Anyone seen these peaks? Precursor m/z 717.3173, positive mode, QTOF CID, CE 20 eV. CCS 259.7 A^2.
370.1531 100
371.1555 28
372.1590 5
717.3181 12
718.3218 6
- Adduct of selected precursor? [2M+Na]+
- Neutral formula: C21H21N3O2
- Product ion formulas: 370.1531 C21H21N3NaO2+
